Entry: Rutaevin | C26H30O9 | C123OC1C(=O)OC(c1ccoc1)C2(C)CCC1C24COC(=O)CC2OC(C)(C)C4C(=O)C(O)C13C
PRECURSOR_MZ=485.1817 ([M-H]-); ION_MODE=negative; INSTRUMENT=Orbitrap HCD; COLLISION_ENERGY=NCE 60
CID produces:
    123.044 100%
    65.039 45%
    95.050 23%
    163.076 21%
    105.034 20%
    109.065 13%
    59.013 10%
    161.060 9%
    213.128 8%
    83.050 7%
    137.060 7%
    121.065 6%
